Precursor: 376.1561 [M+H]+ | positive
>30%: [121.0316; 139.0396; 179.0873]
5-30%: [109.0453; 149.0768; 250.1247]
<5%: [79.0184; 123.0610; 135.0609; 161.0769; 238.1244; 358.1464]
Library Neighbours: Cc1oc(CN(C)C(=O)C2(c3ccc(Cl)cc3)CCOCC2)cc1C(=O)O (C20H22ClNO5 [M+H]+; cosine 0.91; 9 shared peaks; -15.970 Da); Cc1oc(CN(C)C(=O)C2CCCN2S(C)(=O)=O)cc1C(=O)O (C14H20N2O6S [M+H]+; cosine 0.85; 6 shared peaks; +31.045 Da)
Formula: C20H22FNO5
Groups: carboxylic acid, amide, benzene ring, furan, aryl fluoride
Smiles: OC(=O)c1cc(CN(C)C(=O)C2(c3ccc(F)cc3)CCOCC2)oc1C
Instrument: Bruker timsTOF Pro 2
Collision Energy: stepped 20/40/60 eV
Ccs: 184.8
